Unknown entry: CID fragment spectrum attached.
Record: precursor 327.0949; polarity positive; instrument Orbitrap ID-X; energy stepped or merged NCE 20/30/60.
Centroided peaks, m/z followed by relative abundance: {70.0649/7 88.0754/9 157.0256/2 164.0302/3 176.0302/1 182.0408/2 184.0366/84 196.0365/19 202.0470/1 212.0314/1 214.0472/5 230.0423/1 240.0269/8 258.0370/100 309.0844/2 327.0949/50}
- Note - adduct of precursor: [M+H]+
- What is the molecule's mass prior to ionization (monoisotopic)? 326.0878
- Precursor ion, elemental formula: C15H14F3N2O3+
- Which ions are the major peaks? 196.0365 C10H5F3N+, 184.0366 C9H5F3N+, 88.0754 C4H10NO+
- The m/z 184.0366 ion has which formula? C9H5F3N+
- The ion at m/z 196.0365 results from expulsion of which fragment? C5H9NO3
- Best-fit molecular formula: C15H13F3N2O3
- Degree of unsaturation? 9
- Annotated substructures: amide; alcohol; benzene ring; pyridine; trifluoromethyl
- Identify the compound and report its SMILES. c1(C(=O)N2CC(C)(O)C2)cc2ccc(C(F)(F)F)cc2[nH]c1=O
